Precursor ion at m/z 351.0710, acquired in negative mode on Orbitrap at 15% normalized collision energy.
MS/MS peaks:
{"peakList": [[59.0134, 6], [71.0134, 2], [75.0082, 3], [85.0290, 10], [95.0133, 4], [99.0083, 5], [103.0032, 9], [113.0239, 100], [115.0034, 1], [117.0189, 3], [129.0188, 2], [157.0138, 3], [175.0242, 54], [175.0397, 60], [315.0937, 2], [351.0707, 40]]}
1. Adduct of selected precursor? [M-H]-
2. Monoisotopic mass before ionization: 352.0794
3. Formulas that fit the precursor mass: C10H12ClF3N8O (+2.3 ppm), C11H21N4O3PS2 (-2.8 ppm), C16H16O9 (-3.3 ppm), C11H13N8O4P (-4.1 ppm); 66 CHNOPSFCl formulas within 5 ppm
4. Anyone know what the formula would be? C16H16O9
5. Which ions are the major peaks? 175.0397 C10H7O3-; 175.0242 C6H7O6-; 113.0239 C5H5O3-; 103.0032 C3H3O4-; 85.0290 C4H5O2-
6. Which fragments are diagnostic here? 175.0242 = glucuronate minus water, 113.0239 = hexuronic-acid or hexose ring fragment, 59.0134 = acetate or sugar cross-ring ion
7. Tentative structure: Cc1cc(=O)oc2cc(OC3OC(C(=O)O)C(O)C(O)C3O)ccc12
8. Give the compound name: 4-Methylumbelliferylglucuronide
